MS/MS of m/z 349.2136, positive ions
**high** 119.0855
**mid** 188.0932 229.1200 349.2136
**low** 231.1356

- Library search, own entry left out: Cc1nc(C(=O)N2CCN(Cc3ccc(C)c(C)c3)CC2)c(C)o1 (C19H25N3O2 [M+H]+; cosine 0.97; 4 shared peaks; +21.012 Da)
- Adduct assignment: [M+H]+
- Which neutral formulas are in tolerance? C20H24N6 (+0.2 ppm), C17H33O5P (-0.7 ppm), C19H34ClFS (+2.7 ppm), C17H25FN6O (-3.1 ppm), C19H28F4O (-3.7 ppm); 14 CHNOPSFCl formulas within 5 ppm
- Write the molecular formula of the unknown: C20H24N6
- What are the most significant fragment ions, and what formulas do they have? 229.1200 C11H13N6+, 188.0932 C9H10N5+, 119.0855 C9H11+
- Substructures: tertiary amine; benzene ring; piperazine; pyrazole
- Can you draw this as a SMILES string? c1(-n2cccn2)ccc(N2CCN(Cc3cc(C)ccc3C)CC2)nn1
- Which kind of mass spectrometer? Orbitrap ID-X
- Collision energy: NCE 30%
